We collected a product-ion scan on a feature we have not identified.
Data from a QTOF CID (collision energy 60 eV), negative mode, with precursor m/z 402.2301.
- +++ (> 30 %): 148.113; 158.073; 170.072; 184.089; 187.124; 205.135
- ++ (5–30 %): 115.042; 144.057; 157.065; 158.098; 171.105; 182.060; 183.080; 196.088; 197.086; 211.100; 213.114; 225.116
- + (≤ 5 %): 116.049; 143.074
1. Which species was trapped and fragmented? [M-H]-
2. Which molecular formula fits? C24H29N5O
3. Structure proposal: CCc1cccc(CC)c1NC(=O)CN1CCCC1c1nc(-c2ccccc2)n[nH]1
4. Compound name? N-(2,6-diethylphenyl)-2-[2-(3-phenyl-1H-1,2,4-triazol-5-yl)pyrrolidin-1-yl]acetamide
